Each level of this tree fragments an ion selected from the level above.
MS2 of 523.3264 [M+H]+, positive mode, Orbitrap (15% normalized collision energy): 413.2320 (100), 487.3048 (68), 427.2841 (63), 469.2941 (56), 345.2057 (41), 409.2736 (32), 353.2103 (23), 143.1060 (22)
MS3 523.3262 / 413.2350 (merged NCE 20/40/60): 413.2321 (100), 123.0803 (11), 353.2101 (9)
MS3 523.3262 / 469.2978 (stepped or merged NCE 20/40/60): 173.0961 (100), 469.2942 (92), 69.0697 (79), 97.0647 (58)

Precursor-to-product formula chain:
C29H47O8+, minus C4H14O3 gives C25H33O5+
C29H47O8+, minus H6O3 gives C29H41O5+
FORMULA	C29H46O8
SMILES	CC(=O)OC1CC2C(=O)C=C3C(CCC4(C)C(C(C)(O)C(O)CCC(C)(C)O)CCC34O)C2(C)CC1O
NAME	3-O-Acetyl-20-hydroxyecdysone
MAIN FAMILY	Asteraceae
